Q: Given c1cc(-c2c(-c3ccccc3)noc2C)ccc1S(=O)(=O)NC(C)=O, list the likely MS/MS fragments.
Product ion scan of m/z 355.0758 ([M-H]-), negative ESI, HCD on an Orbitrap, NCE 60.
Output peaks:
58.0292 <16>; 118.0655 <23>; 119.0495 <100>; 145.0524 <28>; 173.0472 <27>; 192.0808 <20>; 207.0678 <21>; 234.0915 <11>
